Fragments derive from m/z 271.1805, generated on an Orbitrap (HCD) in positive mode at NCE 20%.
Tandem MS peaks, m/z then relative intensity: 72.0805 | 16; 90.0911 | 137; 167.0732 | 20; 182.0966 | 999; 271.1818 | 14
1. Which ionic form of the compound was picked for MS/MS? [M+H]+
2. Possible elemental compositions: C17H22N2O (0.0 ppm), C9H24ClFN6 (-1.0 ppm), C14H23FN2O2 (-4.2 ppm); 5 CHNOPSFCl formulas within 5 ppm
3. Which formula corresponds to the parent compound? C17H22N2O
4. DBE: 8
5. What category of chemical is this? Benzene and substituted derivatives / Benzylethers
6. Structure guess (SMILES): c1ccnc(C(C)(OCCN(C)C)c2ccccc2)c1
7. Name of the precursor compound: UNII-WC177DTO9Q
